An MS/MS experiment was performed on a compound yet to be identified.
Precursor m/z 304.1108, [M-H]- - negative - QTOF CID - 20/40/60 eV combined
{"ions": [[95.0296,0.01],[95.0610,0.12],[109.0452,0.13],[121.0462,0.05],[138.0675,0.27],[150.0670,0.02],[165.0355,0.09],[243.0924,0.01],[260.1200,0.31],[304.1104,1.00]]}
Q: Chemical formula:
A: C15H16FN3O3
Q: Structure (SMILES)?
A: CCn1cc(C(=O)NC(Cc2ccc(F)cc2)C(=O)O)cn1
